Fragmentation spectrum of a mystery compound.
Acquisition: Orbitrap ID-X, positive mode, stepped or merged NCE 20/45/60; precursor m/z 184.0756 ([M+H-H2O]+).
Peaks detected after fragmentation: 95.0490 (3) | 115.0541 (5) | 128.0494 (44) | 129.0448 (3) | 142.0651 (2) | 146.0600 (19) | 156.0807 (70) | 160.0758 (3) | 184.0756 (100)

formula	C12H11NO2
name	2-quinolinepropanoic acid
smiles	O=C(O)CCc1ccc2ccccc2n1
